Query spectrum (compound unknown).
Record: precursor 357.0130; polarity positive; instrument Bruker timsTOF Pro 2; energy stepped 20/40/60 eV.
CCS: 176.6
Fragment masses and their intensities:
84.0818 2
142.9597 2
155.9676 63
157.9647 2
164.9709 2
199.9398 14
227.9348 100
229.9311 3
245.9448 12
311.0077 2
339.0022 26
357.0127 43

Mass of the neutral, [M+H]+ basis: 357.0130 - 1.0073 = 356.0057 Da
Taking C14H13ClN2O3S2 from the 166 candidates at 10 ppm (+0.3 ppm error, RDBE 9).
What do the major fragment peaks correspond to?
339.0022 C14H12ClN2O2S2+, loss of water (H2O)
227.9348 C8H3ClNOS2+, loss of C6H11NO2
199.9398 C7H3ClNS2+, loss of C7H11NO3
Substructures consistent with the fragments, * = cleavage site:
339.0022 *C(=O)C1CCCN(C(=O)c2csc(-c3ccc(Cl)s3)n2)C1
227.9348 *C(=O)c1csc(-c2ccc(Cl)s2)n1
199.9398 *c1csc(-c2ccc(Cl)s2)n1
Formula C14H13ClN2O3S2 - structure O=C(O)C1CCCN(C(=O)c2csc(-c3ccc(Cl)s3)n2)C1.
